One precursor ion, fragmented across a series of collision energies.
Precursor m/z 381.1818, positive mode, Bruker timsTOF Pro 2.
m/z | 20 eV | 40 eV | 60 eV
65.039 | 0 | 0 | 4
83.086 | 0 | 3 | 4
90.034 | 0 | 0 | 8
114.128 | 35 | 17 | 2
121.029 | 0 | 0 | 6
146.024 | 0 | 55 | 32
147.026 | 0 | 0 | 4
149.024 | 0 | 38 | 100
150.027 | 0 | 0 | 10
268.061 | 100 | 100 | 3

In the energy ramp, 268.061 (C15H10NO4+) starts as the base peak and 149.024 (C8H5O3+) ends as it.
1. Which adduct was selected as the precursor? [M+H]+
2. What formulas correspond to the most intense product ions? 268.061 C15H10NO4+, 149.024 C8H5O3+, 146.024 C8H4NO2+, 114.128 C7H16N+
3. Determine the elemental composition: C22H24N2O4
4. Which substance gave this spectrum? N-{2-[cyclohexyl(methyl)carbamoyl]phenyl}-1,3-dioxaindane-4-carboxamide
5. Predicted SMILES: c1cccc(C(=O)N(C)C2CCCCC2)c1NC(=O)c1cccc2c1OCO2
